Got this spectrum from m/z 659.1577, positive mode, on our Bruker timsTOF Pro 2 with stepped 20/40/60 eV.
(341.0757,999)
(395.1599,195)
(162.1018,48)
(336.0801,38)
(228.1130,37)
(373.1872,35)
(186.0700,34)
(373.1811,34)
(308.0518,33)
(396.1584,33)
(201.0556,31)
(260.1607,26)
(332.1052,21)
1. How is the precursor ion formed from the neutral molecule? [2M+Na]+
2. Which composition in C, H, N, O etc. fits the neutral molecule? C13H16F2N2O3S
3. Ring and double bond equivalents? 6
4. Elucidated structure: NS(=O)(=O)C1CCCN(C(=O)c2ccc(C(F)F)cc2)C1
5. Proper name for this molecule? 1-[4-(difluoromethyl)benzoyl]piperidine-3-sulfonamide
